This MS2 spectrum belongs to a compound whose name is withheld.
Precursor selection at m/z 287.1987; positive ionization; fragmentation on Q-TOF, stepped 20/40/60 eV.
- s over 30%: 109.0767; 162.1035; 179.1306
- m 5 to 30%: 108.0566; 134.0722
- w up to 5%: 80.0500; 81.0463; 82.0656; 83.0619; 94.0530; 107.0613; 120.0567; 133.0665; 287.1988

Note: [M+H]+ assumed; M = 287.1987 - 1.0073 = 286.1914 Da.
Even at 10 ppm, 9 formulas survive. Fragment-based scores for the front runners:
C12H23FN6O -1.1 ppm, 72%
C15H22N6 +2.9 ppm, 97%
C14H27ClN4 -3.5 ppm, 22%
C12H26N6S -8.9 ppm, 70%
Record: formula C15H22N6; mass accuracy +2.9 ppm; RDBE 8; chosen by fragment support.
Formulas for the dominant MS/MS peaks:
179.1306 C9H15N4+, loss of C6H8N2
162.1035 C9H12N3+, loss of C6H11N3
134.0722 C7H8N3+, loss of C8H15N3
120.0567 C6H6N3+, loss of C9H17N3
109.0767 C6H9N2+, loss of C9H14N4
108.0566 C5H6N3+, loss of C10H17N3
81.0463 C4H5N2+, loss of C11H18N4
Fragment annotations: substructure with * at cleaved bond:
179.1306 *NC1CCCN(c2cccnn2)C1
162.1035 *C1CCCN(c2cccnn2)C1
109.0767 *C(C)c1ccnn1C
81.0463 *c1ccnn1C
Matched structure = N-[1-(1-methyl-1H-pyrazol-5-yl)ethyl]-1-(pyridazin-3-yl)piperidin-3-amine, C15H22N6, CC(NC1CCCN(c2cccnn2)C1)c1ccnn1C
